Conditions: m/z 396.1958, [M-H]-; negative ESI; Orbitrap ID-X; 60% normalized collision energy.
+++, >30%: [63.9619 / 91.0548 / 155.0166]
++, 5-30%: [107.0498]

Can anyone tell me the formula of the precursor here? C19H30N3O4S-. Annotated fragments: 155.0166 C7H7O2S-, 107.0498 C7H7O-, 91.0548 C7H7-, 63.9619 O2S-. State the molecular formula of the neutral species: C19H31N3O4S. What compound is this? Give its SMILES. C1CC(C)(CNC(=O)C(NS(=O)(=O)c2ccc(C)cc2)C(C)O)CCN1C.
